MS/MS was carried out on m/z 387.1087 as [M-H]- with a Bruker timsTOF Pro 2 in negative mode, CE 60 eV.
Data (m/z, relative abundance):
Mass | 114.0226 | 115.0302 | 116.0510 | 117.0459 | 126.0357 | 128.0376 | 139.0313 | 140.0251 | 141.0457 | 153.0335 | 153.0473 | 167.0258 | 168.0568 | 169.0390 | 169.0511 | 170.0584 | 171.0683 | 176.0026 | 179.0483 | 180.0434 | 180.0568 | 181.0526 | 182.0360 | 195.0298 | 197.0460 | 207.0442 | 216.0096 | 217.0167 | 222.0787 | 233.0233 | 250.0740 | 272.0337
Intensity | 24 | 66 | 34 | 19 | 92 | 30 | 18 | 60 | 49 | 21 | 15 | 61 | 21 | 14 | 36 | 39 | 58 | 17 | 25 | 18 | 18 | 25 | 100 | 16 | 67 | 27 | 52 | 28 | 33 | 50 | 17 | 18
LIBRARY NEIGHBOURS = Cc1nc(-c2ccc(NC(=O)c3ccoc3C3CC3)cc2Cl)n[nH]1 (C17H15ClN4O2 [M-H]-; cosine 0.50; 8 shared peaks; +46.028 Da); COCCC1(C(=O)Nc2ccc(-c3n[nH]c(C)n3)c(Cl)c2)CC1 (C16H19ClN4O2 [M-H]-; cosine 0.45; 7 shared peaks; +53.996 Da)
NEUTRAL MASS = 388.1163
CANDIDATE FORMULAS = C16H17ClN8O2 (-0.8 ppm), C21H24O3S2 (-1.8 ppm), C14H21F4N2O4P (-3.9 ppm), C24H15F3N2 (-7.1 ppm); 156 CHNOPSFCl formulas within 10 ppm
FORMULA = C16H17ClN8O2
GROUPS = amide; benzene ring; aryl chloride
SMILES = Cc1nc(-c2ccc(NC(=O)c3cn(CC(=O)N(C)C)nn3)cc2Cl)n[nH]1
